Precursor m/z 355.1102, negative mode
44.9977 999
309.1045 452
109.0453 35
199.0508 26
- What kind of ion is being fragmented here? [M+HCOO]-
- Give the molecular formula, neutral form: C18H15FN2O2
- Which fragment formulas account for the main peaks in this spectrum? 309.1045 C18H14FN2O2-; 109.0453 C7H6F-
- Connectivity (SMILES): O=C(Cc1ccc(F)cc1)NCc1ccc(-c2ccoc2)nc1
- Which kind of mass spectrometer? Orbitrap ID-X
- Which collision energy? stepped or merged NCE 15/20/60
